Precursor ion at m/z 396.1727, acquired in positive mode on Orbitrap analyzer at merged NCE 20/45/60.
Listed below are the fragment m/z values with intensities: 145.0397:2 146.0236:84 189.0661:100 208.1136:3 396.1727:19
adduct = [M+H]+
formula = C22H22FN3O3
class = Carbonyl compounds
groups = ketone, tertiary amine, benzene ring, piperidine, pyrimidine, aryl fluoride
smiles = O=C(c1ccc(F)cc1)C1CCN(CCn2c(=O)[nH]c3ccccc3c2=O)CC1
name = Ketanserin
